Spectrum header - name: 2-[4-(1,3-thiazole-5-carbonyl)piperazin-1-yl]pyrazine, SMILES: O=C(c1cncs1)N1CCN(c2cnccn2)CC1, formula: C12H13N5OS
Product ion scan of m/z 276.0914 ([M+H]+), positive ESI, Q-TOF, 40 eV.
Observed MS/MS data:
81.045;8 [C4H5N2+] 82.053;4 [C4H6N2+] 83.991;25 [C3H2NS+] 84.069;3 [C4H8N2+] 95.061;4 [C5H7N2+] 109.064;3 111.986;100 [C4H2NOS+] 122.072;5 [C6H8N3+] 155.028;3 [C6H7N2OS+] 181.044;6 [C8H9N2OS+]
Collision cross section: 163.7
